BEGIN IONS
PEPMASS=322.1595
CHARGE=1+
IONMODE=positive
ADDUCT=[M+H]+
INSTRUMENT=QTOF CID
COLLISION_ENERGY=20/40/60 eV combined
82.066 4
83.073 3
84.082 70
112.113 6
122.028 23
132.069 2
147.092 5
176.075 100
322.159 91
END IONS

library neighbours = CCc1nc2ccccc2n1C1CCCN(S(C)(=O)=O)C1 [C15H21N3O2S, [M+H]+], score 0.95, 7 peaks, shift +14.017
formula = C16H23N3O2S
fragments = 176.075 C7H14NO2S+, 122.028 C3H8NO2S+, 84.082 C5H10N+
diagnostic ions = 84.082 = tetrahydropyridinium (piperidine type)
groups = sulfonamide; benzene ring; piperidine; imidazole
smiles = CCc1nc2ccccc2n1C1CCCN(S(=O)(=O)CC)C1
